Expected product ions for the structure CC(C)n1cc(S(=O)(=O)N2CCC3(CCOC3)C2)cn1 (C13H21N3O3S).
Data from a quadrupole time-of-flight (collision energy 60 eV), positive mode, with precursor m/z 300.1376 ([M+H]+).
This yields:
strong (>30%): 130.9916
medium (5-30%): 82.0653 83.0239 110.0968 80.0495 96.0814 79.0545 67.0294 77.0391 81.0702 93.0578
weak (<5%): 132.9879
CCS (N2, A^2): 171.2
